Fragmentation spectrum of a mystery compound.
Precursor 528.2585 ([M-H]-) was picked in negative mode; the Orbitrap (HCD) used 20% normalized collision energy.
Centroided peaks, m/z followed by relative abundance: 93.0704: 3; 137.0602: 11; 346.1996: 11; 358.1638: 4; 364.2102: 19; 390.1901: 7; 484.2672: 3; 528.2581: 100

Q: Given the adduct [M-H]-, what is the neutral mass? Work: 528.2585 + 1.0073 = 529.2658 Da.
formula_candidates=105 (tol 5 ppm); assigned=C29H39NO8; error=-3.4 ppm; rdbe=11
Annotated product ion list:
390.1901 C21H28NO6-, loss of C8H10O2
358.1638 C20H24NO5-, loss of C9H14O3
137.0602 C8H9O2-, loss of C21H29NO6
93.0704 C7H9-, loss of C22H29NO8
In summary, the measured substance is C(C=CC=CC)=CC(=O)OC1C(OC)C2=C(C(=O)N(C(CCC(=O)O)C(=O)O)C2)C2(C)CCCC(C)(C)C12, of composition C29H39NO8.
Chemical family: Organic acids and derivatives > Carboxylic acids and derivatives > Amino acids, peptides, and analogues
